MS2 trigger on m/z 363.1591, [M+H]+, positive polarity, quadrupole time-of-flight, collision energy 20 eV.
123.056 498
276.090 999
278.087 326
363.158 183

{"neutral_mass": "362.1510", "candidate_formulas": "C18H23ClN4O2 (+2.4 ppm), C17H23N4O3P (+2.9 ppm), C13H28FO8P (+3.4 ppm); 88 CHNOPSFCl formulas within 10 ppm", "formula": "C18H23ClN4O2", "precursor_ion": "C18H24ClN4O2+", "smiles": "Cc1c(C(=O)NCC(c2ccccc2Cl)N2CCOCC2)cnn1C"}
